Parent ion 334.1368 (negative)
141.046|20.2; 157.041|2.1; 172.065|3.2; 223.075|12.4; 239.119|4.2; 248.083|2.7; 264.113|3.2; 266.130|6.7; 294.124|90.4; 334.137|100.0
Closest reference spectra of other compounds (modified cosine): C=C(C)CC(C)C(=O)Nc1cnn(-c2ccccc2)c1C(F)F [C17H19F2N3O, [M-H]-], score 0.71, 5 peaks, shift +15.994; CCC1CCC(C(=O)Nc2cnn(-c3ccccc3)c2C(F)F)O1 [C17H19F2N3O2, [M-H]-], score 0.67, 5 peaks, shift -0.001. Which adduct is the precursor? [M-H]-. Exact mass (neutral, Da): 335.1445. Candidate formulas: C17H19F2N3O2 (-1.4 ppm), C12H22FN5O3S (+4.0 ppm), C20H21N3S (-4.6 ppm), C15H21N5O2S (+7.4 ppm), C13H23FN3O4P (+9.1 ppm); 45 CHNOPSFCl formulas within 10 ppm. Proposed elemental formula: C17H19F2N3O2. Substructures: amide, benzene ring, pyrazole. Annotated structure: C(=O)(CCC1CCCO1)Nc1cnn(-c2ccccc2)c1C(F)F. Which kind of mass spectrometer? Bruker timsTOF Pro 2. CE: 20/40/60 eV combined. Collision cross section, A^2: 203.4.
